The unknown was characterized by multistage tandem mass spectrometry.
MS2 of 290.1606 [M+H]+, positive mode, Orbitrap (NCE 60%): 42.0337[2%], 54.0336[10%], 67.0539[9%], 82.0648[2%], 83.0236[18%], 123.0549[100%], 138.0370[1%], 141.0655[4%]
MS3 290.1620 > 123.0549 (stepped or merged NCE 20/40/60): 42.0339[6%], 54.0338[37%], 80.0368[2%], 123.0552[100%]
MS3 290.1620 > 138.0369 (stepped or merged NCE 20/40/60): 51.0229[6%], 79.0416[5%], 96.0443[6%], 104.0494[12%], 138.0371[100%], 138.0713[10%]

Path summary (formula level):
C14H20N5O2+ -(C8H13N3O)-> C6H7N2O+
FORMULA: C14H19N5O2
SMILES: Cc1cc(C(=O)N2CCC(c3nc(C)no3)CC2)n(C)n1
